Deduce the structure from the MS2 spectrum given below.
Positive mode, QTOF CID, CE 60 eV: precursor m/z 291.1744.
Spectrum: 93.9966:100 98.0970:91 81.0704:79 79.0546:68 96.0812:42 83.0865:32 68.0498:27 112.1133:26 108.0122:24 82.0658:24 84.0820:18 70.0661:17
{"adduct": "[M+H]+", "neutral_mass": "290.1664", "fragments": "112.1133 C7H14N+; 98.0970 C6H12N+; 96.0812 C6H10N+; 93.9966 CH4NO2S+; 83.0865 C6H11+; 81.0704 C6H9+; 79.0546 C6H7+; 68.0498 C4H6N+", "formula": "C13H26N2O3S", "rdbe": "2", "smiles": "CN(C1CCCCC1)S(=O)(=O)N1CCCC(O)CC1"}
